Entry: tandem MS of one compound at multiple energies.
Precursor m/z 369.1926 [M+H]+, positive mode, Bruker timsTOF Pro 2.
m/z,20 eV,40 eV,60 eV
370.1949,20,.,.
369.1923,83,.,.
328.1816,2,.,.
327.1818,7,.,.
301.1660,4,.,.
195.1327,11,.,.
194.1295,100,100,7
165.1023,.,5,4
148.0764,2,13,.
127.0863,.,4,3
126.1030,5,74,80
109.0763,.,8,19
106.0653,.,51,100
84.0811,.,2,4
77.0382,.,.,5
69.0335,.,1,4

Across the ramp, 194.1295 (C10H16N3O+) is the base peak at the low end and 106.0653 (C7H8N+) at the high end.
Identify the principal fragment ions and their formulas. 194.1295 C10H16N3O+; 148.0764 C9H10NO+; 126.1030 C6H12N3+; 109.0763 C6H9N2+; 106.0653 C7H8N+. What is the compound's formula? C20H24N4O3. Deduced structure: C1CC1c1nc(C2CCCN(C(=O)Cc3ccc(NC(C)=O)cc3)C2)no1.
